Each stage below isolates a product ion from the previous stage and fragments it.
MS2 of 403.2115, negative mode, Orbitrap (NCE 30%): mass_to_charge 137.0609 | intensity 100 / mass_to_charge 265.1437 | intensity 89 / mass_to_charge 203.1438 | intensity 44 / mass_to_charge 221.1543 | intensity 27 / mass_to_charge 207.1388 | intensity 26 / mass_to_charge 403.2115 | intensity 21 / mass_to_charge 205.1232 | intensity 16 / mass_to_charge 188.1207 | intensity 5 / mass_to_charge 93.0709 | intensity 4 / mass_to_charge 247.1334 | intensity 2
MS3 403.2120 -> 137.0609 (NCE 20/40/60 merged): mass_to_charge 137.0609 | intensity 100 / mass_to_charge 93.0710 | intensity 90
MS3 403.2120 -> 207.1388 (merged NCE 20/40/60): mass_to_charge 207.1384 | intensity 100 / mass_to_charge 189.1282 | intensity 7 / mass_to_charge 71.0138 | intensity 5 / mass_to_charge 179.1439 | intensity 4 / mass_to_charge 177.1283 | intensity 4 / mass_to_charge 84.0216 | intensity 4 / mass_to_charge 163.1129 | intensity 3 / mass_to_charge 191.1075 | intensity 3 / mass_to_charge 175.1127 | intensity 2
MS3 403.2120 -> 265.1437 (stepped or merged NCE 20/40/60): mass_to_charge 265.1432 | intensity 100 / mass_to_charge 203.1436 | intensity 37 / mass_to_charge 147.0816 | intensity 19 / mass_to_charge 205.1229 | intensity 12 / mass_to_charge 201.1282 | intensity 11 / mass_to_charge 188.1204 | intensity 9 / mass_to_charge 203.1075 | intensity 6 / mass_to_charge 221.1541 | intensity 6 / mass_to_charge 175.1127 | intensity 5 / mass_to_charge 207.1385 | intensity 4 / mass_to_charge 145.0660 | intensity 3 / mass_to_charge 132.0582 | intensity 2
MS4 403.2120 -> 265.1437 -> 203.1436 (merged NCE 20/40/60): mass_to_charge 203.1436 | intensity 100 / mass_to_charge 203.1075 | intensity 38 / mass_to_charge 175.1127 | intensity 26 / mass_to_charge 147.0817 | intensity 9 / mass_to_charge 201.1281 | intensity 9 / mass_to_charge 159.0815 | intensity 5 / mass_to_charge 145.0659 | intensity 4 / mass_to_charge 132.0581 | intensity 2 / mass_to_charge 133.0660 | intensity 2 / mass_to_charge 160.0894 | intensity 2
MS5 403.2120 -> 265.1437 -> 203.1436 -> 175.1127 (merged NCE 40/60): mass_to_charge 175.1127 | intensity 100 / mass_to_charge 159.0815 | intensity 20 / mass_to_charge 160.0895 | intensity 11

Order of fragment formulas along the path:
C23H31O6- -(C15H22O4)-> C8H9O2-
C23H31O6- -(C10H12O4)-> C13H19O2-
C23H31O6- -(C8H10O2)-> C15H21O4- -(CH2O3)-> C14H19O- -(C2H4)-> C12H15O-
1. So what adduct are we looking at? [M-H]-
2. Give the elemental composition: C23H32O6
3. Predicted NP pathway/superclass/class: Terpenoids; Sesquiterpenoids; Drimane sesquiterpenoids
4. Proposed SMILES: CC=CC=CC=CC(=O)OC1C=C(CO)C(O)(C(=O)O)C2(C)CCCC(C)(C)C12
5. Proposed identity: Ustusoic acid A
6. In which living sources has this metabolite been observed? Aspergillus ustus
